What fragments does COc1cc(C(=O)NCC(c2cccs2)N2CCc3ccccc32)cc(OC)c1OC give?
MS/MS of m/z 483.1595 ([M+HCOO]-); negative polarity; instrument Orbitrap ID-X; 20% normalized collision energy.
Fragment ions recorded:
big peaks, >30% | 44.9976,437.1541
mid-size peaks, 5-30% | 210.0763
